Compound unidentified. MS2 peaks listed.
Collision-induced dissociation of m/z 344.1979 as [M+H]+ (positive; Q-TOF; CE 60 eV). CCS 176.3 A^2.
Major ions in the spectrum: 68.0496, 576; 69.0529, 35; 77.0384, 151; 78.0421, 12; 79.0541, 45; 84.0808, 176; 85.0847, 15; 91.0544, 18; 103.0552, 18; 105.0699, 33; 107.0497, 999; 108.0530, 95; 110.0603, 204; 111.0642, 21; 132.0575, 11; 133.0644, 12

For [M+H]+ the neutral molecule weighs 344.1979 - 1.0073 = 343.1906.
Even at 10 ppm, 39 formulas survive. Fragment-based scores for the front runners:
C16H26FN3O4 -0.3 ppm, 97%
C19H25N3O3 +3.0 ppm, 97%
C13H26N7O2P +6.0 ppm, 97%
C16H29N3O3S -6.8 ppm, 97%
Rather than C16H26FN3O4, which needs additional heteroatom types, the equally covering C19H25N3O3 is selected (+3.0 ppm, RDBE 9).
Fragment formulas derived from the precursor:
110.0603 C6H8NO+, loss of C13H18N2O2
107.0497 C7H7O+, loss of C12H19N3O2; hydroxybenzyl
105.0699 C8H9+, loss of C11H17N3O3
84.0808 C5H10N+, loss of C14H16N2O3
79.0541 C6H7+, loss of C13H19N3O3
77.0384 C6H5+, loss of C13H21N3O3; phenyl
68.0496 C4H6N+, loss of C15H20N2O3
Bond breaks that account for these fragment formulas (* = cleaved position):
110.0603 *Cc1c(C)noc1C
79.0541 *c1ccc(*)cc1
77.0384 *c1ccc(*)cc1
68.0496 *CCCCN*
The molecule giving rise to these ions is Cc1noc(C)c1COc1ccc(CNC2CCCCNC2=O)cc1 (C19H25N3O3).
